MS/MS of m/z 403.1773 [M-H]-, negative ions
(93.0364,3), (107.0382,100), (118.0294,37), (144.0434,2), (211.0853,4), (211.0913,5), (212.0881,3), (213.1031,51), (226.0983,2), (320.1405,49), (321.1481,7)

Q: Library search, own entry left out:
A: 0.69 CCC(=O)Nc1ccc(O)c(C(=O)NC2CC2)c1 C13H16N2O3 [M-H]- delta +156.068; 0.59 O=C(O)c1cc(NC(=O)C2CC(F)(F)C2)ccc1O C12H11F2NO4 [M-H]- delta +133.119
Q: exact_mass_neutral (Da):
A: 404.1848
Q: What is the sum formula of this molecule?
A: C23H24N4O3
Q: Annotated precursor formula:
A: C23H23N4O3-
Q: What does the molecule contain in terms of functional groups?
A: amide, urea, benzene ring, piperidine
Q: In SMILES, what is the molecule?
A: O=C(Nc1cccc(C(=O)N2CCCCC2c2nc3ccccc3o2)c1)NC1CC1
Q: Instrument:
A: Bruker timsTOF Pro 2
Q: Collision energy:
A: 40 eV
Q: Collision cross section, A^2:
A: 204.3
